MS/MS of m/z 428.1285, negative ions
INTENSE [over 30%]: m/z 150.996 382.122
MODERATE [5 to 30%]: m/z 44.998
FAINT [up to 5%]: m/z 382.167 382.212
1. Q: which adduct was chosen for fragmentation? [M+HCOO]-
2. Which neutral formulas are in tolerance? C11H25Cl2F2N5O3 (+0.1 ppm), C20H21N3O3S (-0.2 ppm), C18H23FNO5P (+1.3 ppm); 60 CHNOPSFCl formulas within 5 ppm
3. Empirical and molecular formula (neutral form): C20H21N3O3S
4. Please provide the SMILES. O=C(NCCn1cnc2ccsc2c1=O)C1(c2ccccc2)CCOCC1
5. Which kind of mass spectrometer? Orbitrap ID-X
6. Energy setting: 20% (normalized)
